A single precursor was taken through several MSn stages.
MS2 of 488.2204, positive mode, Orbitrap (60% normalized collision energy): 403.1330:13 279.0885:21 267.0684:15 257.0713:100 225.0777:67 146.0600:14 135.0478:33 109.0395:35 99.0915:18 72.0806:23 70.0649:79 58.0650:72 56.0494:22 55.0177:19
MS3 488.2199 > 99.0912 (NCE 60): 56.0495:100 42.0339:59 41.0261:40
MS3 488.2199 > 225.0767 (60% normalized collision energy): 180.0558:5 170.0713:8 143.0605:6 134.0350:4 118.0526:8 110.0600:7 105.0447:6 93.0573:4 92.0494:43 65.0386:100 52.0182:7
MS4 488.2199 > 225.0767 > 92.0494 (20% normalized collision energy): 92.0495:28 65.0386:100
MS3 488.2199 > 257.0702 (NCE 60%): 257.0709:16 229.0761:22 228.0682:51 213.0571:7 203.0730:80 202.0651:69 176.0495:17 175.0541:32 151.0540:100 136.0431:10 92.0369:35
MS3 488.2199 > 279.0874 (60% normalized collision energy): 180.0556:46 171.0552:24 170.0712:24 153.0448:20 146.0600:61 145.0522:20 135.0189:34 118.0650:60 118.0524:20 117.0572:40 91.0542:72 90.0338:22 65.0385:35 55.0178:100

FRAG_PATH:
C26H27FN7O2+ -(C21H16FN5O2)-> C5H11N2+
C26H27FN7O2+ -(C14H18FN3O)-> C12H9N4O+ -(C6H3N3O)-> C6H6N+
C26H27FN7O2+ -(C11H16FN3)-> C15H11N4O2+
{"adduct": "[M+H]+", "formula": "C26H26FN7O2", "class": "Diazinanes / Piperazines", "smiles": "C=CC(=O)Nc1cccc(Oc2nc(Nc3ccc(N4CCN(C)CC4)c(F)c3)nc3[nH]ccc23)c1", "name": "Avitinib"}
